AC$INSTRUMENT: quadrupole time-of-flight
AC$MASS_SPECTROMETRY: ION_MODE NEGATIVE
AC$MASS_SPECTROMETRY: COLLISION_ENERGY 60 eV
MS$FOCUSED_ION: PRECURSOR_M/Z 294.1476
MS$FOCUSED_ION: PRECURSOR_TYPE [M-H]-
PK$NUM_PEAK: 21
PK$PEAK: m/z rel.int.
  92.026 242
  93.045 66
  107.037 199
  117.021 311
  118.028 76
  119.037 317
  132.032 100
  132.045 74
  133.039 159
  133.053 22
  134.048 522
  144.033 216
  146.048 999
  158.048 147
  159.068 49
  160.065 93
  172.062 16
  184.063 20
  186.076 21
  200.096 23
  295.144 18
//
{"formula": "C15H17N7", "smiles": "c1ccc(NCC2CCN(c3ncnc4nc[nH]c34)C2)nc1"}
